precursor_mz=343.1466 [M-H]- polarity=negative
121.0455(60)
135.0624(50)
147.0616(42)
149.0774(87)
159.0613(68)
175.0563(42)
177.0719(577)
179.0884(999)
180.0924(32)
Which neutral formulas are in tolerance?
C11H23ClF2N6O2 (-0.1 ppm), C19H21FN2O3 (+0.7 ppm), C16H25FN2O3S (-9.1 ppm); 62 CHNOPSFCl formulas within 10 ppm
Which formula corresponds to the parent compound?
C19H21FN2O3
Rings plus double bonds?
10
Annotated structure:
COc1ccnc(CNC(=O)C2(c3cccc(F)c3)CCOCC2)c1
Instrument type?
Bruker timsTOF Pro 2
CE:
40 eV
Collision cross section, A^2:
178.2
